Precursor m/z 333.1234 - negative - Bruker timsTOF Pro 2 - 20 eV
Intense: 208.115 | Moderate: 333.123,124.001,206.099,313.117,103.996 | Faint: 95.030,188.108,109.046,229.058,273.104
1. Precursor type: [M-H]-
2. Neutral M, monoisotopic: 334.1304
3. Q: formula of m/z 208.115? C12H15FNO-
4. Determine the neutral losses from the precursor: FH (hydrogen fluoride) to 313.117
5. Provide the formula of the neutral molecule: C15H18F4N2O2
6. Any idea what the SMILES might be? O=C(NCC(F)(F)F)N(Cc1cccc(F)c1)CC1CCCO1
